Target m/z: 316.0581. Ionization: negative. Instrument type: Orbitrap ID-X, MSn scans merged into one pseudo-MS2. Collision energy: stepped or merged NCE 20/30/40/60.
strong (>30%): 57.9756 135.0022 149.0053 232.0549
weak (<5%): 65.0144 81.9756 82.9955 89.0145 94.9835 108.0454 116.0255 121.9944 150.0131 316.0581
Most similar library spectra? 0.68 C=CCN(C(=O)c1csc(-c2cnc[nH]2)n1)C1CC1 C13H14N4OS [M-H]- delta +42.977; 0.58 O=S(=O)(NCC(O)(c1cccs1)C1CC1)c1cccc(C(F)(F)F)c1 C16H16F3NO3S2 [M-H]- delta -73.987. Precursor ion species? [M-H]-. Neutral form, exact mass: 317.0657. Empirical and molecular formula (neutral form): C15H15N3OS2. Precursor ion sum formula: C15H14N3OS2-. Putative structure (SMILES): OC(CNc1nc2cnccc2s1)(c1cccs1)C1CC1.
